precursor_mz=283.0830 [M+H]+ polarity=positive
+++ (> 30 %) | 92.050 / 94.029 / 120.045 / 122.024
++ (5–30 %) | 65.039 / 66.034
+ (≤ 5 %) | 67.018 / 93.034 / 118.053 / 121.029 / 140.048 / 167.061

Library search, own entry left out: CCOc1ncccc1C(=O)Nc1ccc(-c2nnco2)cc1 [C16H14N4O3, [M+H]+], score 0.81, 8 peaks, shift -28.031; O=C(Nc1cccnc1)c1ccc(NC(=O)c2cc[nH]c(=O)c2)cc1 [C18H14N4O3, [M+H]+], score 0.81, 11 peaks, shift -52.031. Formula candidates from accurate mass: C13H18Cl2F2 (+1.3 ppm), C14H10N4O3 (+1.5 ppm), C11H14ClF3N2O (+3.7 ppm), C12H7FN8 (-7.3 ppm); 34 CHNOPSFCl formulas within 10 ppm. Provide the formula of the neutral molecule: C14H10N4O3. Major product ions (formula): 122.024 C6H4NO2+, 120.045 C7H6NO+, 94.029 C5H4NO+, 92.050 C6H6N+, 66.034 C4H4N+. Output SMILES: O=C(Nc1ccc(-c2nnco2)cc1)c1cccnc1O. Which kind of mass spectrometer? Bruker timsTOF Pro 2. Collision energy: 60 eV. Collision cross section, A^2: 164.0.
